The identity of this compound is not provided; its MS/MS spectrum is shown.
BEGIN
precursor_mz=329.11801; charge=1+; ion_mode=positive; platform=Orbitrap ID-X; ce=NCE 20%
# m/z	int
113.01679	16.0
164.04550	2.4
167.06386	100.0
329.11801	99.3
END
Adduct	[M+H]+
Formula	C15H16N6OS
Smiles	O=C(NC1CCN(c2nccs2)CC1)c1ccc2[nH]cnc2n1
